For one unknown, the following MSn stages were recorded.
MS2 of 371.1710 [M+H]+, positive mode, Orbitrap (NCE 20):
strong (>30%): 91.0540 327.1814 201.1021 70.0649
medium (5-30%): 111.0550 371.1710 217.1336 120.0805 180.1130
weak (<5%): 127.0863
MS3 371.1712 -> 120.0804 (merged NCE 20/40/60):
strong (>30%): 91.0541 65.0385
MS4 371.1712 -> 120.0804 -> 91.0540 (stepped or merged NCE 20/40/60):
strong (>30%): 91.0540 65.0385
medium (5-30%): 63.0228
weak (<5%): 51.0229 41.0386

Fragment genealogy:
C19H23N4O4+ -(C11H13N3O4)-> C8H10N+ -(CH3N)-> C7H7+
Molecular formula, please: C19H22N4O4. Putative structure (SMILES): Cc1nccc(OC2CCN(C(=O)CNC(=O)OCc3ccccc3)C2)n1.
